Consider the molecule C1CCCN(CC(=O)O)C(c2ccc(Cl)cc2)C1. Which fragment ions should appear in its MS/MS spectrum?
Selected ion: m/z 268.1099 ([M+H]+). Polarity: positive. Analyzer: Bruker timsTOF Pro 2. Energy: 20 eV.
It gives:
s (>30%) | 268.111, 222.105, 125.016
m (5-30%) | 193.078, 163.030, 151.031, 81.070
w (<5%) | 191.064, 88.040, 84.080
